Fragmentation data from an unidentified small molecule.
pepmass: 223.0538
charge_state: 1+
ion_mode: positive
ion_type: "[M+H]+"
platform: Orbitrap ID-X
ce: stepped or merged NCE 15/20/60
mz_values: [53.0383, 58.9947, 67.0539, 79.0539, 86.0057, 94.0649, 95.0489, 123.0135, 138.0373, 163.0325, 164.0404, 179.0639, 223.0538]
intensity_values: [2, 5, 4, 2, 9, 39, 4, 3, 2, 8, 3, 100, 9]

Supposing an [M+H]+ ion, M works out to 223.0538 - 1.0073 = 222.0465 Da.
We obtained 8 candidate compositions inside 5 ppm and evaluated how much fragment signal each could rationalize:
C10H10N2O2S +1.0 ppm, 100%
C9H12ClFO3 +2.8 ppm, 68%
C7H11FN2O3S -4.1 ppm, 39%
Fragment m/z 94.0649 (C6H8N+) is derivable from C10H10N2O2S only; C9H12ClFO3 lacks the atoms for it.
Formula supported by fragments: C10H10N2O2S, +1.0 ppm, RDBE 7.
Proposed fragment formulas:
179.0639 C9H11N2S+, loss of carbon dioxide (CO2)
164.0404 C8H8N2S+, loss of C2H3O2
163.0325 C8H7N2S+, loss of C2H4O2
94.0649 C6H8N+, loss of C4H3NO2S
86.0057 C3H4NS+, loss of C7H7NO2
Candidate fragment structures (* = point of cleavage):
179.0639 *c1cc(C)n(-c2nccs2)c1C
94.0649 *c1cc(C)n(*)c1C
86.0057 *c1nccs1
Final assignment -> 2,5-dimethyl-1-(1,3-thiazol-2-yl)-1H-pyrrole-3-carboxylic acid, C10H10N2O2S, Cc1c(C(=O)O)cc(C)n1-c1nccs1
